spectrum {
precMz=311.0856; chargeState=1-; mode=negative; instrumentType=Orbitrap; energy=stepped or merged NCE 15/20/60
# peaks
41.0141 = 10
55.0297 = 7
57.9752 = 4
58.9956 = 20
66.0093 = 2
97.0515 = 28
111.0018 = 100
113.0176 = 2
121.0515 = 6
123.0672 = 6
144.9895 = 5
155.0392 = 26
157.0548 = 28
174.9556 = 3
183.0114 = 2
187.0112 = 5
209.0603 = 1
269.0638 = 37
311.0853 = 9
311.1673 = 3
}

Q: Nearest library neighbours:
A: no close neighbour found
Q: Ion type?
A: [M-H]-
Q: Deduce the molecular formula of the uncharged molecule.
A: C10H16N8S2
Q: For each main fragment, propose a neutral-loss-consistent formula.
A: 269.0638 C9H13N6S2-, 157.0548 C5H9N4S-, 111.0018 C4H3N2S-
Q: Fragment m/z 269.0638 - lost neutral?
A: CH2N2
Q: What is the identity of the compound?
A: Tiotidine
Q: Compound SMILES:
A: CN=C(NC#N)NCCSCc1csc(N=C(N)N)n1
